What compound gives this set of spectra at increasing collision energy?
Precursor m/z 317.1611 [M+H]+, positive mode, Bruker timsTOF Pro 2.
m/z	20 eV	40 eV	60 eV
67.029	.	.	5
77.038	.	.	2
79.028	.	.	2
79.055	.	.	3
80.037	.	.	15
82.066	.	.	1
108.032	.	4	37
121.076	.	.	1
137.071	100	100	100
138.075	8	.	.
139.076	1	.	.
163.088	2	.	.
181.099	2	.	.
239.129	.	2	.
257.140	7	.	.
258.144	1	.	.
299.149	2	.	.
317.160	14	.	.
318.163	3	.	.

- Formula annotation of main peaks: 137.071 C7H9N2O+, 108.032 C5H4N2O+, 80.037 C4H4N2+
- Which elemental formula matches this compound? C16H20N4O3
- Canonical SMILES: CCCc1cc(C(=O)Nc2ccc(NC(=O)COC)cc2)[nH]n1
